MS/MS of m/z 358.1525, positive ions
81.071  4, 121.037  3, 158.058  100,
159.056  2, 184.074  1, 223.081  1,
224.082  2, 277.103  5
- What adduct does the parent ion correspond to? [M+Na]+
- Candidate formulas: C20H21N3O2 (-0.3 ppm), C10H19F2N9O2 (+0.9 ppm), C12H26ClN7S (-7.8 ppm), C10H24F3N5O2S (+8.9 ppm); 35 CHNOPSFCl formulas within 10 ppm
- Molecular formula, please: C20H21N3O2
- Which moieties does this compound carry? amide, benzene ring, pyridine, indole
- Annotated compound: N-[(4,6-dimethyl-2-oxo-1,2-dihydropyridin-3-yl)methyl]-1-(prop-2-en-1-yl)-1H-indole-3-carboxamide
- SMILES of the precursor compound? C=CCn1cc(C(=O)NCc2c(C)cc(C)[nH]c2=O)c2ccccc21
- Instrument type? Bruker timsTOF Pro 2
- CE: 40 eV
- CCS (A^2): 193.6
